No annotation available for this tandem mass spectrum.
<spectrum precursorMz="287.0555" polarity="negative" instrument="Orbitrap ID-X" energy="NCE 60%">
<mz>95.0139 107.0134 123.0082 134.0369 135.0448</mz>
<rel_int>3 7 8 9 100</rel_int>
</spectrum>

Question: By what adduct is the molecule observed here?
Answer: [M-H]-
Question: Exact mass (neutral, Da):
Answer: 288.0634
Question: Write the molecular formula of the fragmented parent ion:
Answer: C15H11O6-
Question: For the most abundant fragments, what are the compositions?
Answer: 135.0448 C8H7O2-; 134.0369 C8H6O2-; 123.0082 C6H3O3-; 107.0134 C6H3O2-
Question: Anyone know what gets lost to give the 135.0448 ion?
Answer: C7H4O4
Question: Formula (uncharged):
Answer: C15H12O6
Question: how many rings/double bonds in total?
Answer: 10
Question: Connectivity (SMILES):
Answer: O=C(C=Cc1ccc(O)c(O)c1)c1ccc(O)c(O)c1O
Question: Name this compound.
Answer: Okanin
